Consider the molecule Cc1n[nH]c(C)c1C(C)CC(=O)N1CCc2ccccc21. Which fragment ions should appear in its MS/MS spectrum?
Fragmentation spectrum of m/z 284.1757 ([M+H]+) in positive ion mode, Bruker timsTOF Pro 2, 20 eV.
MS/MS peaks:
123.0921|1.000 (C7H11N2+); 284.1765|0.431 (C17H22N3O+); 165.1028|0.276 (C9H13N2O+); 120.0810|0.058 (C8H10N+)
